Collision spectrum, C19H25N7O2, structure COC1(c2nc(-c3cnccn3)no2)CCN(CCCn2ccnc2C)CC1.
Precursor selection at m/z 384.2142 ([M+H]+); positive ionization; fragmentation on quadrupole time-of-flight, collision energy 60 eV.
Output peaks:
**+++ over 30%** 79.030 [C4H3N2+],126.092 [C7H12NO+],133.052 [C6H5N4+],140.108 [C8H14NO+],201.078 [C10H9N4O+]
**++ 5 to 30%** 94.065 [C6H8N+],97.065 [C6H9O+],99.081 [C6H11O+],109.066 [C7H9O+],110.061 [C6H8NO+],112.076 [C6H10NO+],122.061,122.097 [C8H12N+],135.067,173.083 [C9H9N4+],214.110 [C11H12N5+],242.105 [C12H12N5O+],244.120 [C12H14N5O+],274.131 [C13H16N5O2+],302.162 [C15H20N5O2+]
CCS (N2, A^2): 183.6
